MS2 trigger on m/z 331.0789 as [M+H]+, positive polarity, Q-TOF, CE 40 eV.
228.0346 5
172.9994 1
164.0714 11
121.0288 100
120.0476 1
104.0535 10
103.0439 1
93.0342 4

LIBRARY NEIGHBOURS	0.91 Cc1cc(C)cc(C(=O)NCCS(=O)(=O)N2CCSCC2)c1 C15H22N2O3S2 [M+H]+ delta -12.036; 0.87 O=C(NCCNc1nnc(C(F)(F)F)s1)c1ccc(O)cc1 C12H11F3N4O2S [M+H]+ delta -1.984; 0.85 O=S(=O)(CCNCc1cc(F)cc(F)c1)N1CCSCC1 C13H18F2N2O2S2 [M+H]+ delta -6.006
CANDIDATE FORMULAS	C21H14O2S (+0.5 ppm), C13H18N2O4S2 (+2.5 ppm), C14H17ClFN2O2P (+4.9 ppm), C19H13F3S (+7.9 ppm); 91 CHNOPSFCl formulas within 10 ppm
FORMULA	C13H18N2O4S2
FRAGMENTS	164.0714 C9H10NO2+; 121.0288 C7H5O2+; 104.0535 C4H10NS+; 93.0342 C6H5O+
SMILES	O=C(NCCS(=O)(=O)N1CCSCC1)c1ccccc1O
